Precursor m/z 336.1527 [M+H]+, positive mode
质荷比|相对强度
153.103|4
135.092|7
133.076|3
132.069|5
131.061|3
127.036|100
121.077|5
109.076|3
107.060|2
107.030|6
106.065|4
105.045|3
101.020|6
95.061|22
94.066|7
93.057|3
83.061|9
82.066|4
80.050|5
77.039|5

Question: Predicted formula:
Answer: C17H19F2N3O2
Question: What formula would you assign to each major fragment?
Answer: 127.036 C7H5F2+, 95.061 C5H7N2+, 83.061 C4H7N2+
Question: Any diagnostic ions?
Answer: 77.039 = phenyl
Question: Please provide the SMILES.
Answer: Cn1cc(C2CN(C(=O)Cc3cc(F)ccc3F)CC2CO)cn1
Question: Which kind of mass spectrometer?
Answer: Bruker timsTOF Pro 2
Question: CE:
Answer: 60 eV
Question: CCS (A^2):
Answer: 179.0
